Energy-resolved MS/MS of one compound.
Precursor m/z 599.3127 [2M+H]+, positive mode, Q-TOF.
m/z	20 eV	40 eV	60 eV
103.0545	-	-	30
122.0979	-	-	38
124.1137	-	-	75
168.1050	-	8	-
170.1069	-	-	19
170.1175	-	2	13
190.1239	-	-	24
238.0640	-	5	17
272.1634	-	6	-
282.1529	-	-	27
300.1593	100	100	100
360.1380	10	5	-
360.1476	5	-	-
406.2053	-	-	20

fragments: 300.1593 C18H22NO3+, 282.1529 C18H20NO2+, 190.1239 C12H16NO+, 170.1175 C9H16NO2+, 124.1137 C8H14N+, 122.0979 C8H12N+, 103.0545 C8H7+
formula: C18H21NO3
smiles: N1(C(=O)C2Cc3ccccc32)C(C(=O)O)CC2CCCCC21
name: 1-{bicyclo[4.2.0]octa-1,3,5-triene-7-carbonyl}-octahydro-1H-indole-2-carboxylic acid
